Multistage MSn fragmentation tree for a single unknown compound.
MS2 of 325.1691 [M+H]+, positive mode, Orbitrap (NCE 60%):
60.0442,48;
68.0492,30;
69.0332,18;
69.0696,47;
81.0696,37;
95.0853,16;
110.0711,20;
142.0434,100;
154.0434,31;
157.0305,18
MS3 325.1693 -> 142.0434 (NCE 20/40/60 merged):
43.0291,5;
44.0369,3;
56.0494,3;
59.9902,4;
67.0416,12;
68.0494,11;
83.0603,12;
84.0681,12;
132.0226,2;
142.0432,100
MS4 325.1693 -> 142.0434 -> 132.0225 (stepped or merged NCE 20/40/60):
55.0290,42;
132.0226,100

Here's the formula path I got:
C15H25N4O2S+ -(C10H17NO2)-> C5H8N3S+
1. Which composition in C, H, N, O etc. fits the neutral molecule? C15H24N4O2S
2. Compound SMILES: C(=O)(C[S+]([O-])c1n[nH]c(C2CC2)n1)NC1CCCC(C)C1C
